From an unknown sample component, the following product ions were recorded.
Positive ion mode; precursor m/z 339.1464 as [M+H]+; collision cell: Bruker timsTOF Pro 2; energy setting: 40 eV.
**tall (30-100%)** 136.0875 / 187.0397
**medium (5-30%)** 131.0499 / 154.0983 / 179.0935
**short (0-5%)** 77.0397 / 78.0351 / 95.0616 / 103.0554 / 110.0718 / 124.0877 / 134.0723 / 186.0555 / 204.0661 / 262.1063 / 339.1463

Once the [M+H]+ adduct is accounted for, M = 339.1464 - 1.0073 = 338.1391 Da.
51 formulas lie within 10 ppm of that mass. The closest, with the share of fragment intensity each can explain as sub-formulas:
C15H19FN4O4 +0.3 ppm, 100%
C16H23N2O4P -1.2 ppm, 100%
C11H18N10OS +1.6 ppm, 100%
C18H18N4O3 +3.6 ppm, 100%
C13H19ClN8O +6.2 ppm, 100%
Parsimony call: C18H18N4O3 (+3.6 ppm, RDBE 12) beats C15H19FN4O4, which covers the fragments equally but needs more heteroatom kinds.
How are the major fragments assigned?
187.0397 C11H7O3+, loss of C7H12N4
179.0935 C8H11N4O+, loss of C10H8O2
136.0875 C7H10N3+, loss of C11H9NO3
131.0499 C9H7O+, loss of C9H12N4O2
77.0397 C6H5+, loss of C12H14N4O3; phenyl
Substructures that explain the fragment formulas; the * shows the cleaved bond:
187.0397 *C(=O)c1ccc(Oc2ccccc2)o1
179.0935 *C(=O)NC1CCc2nc(C)nn2C1
136.0875 *C1CCc2nc(C)nn2C1
77.0397 *c1ccccc1
It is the C18H18N4O3 compound drawn as Cc1nc2n(n1)CC(NC(=O)c1ccc(Oc3ccccc3)o1)CC2.
